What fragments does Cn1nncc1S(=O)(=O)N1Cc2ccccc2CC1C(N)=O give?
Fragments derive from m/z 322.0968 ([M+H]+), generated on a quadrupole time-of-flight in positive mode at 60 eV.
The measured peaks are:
+++ (> 30 %) at m/z 83.049	130.065 [C9H8N+]	132.081 [C9H10N+].
++ (5–30 %) at m/z 84.057 [C3H6N3+]	103.055 [C8H7+]	105.070 [C8H9+]	115.054 [C9H7+]	117.057 [C8H7N+]	118.066 [C8H8N+].
+ (≤ 5 %) at m/z 77.038 [C6H5+]	91.055 [C7H7+]	148.018.
Collision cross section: 168.3
